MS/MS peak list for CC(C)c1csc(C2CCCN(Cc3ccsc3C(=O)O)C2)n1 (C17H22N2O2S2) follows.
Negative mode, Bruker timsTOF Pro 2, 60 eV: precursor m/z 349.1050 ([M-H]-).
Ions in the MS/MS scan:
68.0495 : 4 / 80.0491 : 90 / 82.9956 : 57 / 99.0262 : 9 / 111.0137 : 33 / 123.0140 : 10 / 126.0378 : 26 / 136.0226 : 4 / 137.0304 : 95 / 150.0371 : 6 / 152.0534 : 4 / 165.0608 : 22 / 180.0845 : 100
